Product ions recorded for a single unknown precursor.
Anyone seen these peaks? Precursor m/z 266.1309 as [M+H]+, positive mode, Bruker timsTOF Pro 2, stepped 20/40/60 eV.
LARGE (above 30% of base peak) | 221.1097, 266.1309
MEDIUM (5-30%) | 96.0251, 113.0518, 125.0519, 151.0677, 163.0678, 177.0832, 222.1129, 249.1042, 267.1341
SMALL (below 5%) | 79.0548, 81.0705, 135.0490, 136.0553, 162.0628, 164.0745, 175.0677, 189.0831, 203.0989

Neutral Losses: H3N (ammonia) to 249.1042, CH3NO (formamide (or NH3 + CO)) to 221.1097
Formula: C13H16FN3O2
Groups: amide; pyridine; pyrrolidine; aryl fluoride
Smiles: NC(=O)C12CCOCC1CN(c1ncccc1F)C2
